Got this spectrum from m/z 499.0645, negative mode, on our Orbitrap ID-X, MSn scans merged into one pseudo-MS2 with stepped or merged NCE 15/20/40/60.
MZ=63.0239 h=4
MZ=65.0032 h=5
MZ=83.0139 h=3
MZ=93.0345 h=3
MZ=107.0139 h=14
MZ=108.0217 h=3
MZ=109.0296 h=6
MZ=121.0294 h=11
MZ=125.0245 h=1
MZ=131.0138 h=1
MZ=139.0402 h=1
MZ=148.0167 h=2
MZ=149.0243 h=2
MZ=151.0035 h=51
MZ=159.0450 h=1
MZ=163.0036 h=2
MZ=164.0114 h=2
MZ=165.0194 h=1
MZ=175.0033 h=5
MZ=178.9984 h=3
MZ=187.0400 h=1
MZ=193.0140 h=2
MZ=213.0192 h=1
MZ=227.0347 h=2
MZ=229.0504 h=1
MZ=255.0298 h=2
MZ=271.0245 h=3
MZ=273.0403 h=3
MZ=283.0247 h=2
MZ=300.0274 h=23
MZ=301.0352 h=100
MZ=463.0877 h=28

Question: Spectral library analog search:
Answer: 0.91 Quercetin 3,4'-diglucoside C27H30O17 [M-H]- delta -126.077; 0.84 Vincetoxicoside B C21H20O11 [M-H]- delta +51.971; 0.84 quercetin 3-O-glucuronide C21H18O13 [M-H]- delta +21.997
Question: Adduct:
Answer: [M+Cl]-
Question: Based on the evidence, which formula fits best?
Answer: C21H20O12
Question: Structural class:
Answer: Phenylpropanoids and polyketides > Flavonoids
Question: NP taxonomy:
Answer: Shikimates and Phenylpropanoids; Flavonoids; Flavonols
Question: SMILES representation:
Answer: O=c1c(O)c(-c2ccc(O)c(O)c2)oc2cc(OC3OC(CO)C(O)C(O)C3O)cc(O)c12
Question: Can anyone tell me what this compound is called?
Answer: Quercimeritrin
Question: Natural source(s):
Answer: Salix purpurea, Salix pentandroides, Salix caprea, Punica granatum, among others
